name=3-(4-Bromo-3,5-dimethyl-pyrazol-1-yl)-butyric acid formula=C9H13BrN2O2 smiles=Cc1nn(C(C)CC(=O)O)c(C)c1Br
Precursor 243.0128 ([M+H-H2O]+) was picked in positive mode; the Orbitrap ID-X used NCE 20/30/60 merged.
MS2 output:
41.038  12.9
69.033  100.0
174.986  21.8
243.012  45.2
